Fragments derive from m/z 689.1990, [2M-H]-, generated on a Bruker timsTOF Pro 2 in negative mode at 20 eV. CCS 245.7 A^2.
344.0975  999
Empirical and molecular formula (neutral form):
C18H19NO4S
State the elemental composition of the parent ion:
C36H37N2O8S2-
